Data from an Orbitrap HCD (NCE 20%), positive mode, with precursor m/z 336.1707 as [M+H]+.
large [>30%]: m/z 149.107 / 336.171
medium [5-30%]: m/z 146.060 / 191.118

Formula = C20H21N3O2
Precursor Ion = C20H22N3O2+
Smiles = O=C1CC(CC(=O)N(Cc2ccccn2)C2CC2)c2ccccc2N1
